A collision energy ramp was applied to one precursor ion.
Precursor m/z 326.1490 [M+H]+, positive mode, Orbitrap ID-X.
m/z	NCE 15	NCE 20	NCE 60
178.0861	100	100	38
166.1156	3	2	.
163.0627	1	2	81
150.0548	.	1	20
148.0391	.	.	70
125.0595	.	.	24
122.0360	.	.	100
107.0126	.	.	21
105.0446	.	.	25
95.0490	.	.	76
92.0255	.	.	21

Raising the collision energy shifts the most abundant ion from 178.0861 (C10H12NO2+) to 122.0360 (C7H6O2+).
MS2 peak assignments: 178.0861 C10H12NO2+, 163.0627 C9H9NO2+, 125.0595 C7H9O2+, 122.0360 C7H6O2+, 105.0446 C6H5N2+, 95.0490 C6H7O+, 92.0255 C6H4O+
What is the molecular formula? C18H19N3O3
Identify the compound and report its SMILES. COc1ccc(C(C)=Nn2c(C)cc(C)c(C#N)c2=O)c(OC)c1
